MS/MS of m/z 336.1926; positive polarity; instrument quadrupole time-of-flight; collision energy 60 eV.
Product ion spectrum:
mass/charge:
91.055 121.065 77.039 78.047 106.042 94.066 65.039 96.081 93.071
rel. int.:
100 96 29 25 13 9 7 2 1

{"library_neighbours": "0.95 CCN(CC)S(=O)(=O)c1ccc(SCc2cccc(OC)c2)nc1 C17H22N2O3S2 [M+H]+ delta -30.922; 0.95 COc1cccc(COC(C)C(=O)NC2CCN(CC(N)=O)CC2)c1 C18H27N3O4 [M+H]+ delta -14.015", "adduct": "[M+H]+", "formula": "C17H25N3O4", "smiles": "COc1cccc(COCC(=O)NC2CCN(CC(N)=O)CC2)c1", "name": "N-[1-(carbamoylmethyl)piperidin-4-yl]-2-[(3-methoxyphenyl)methoxy]acetamide"}
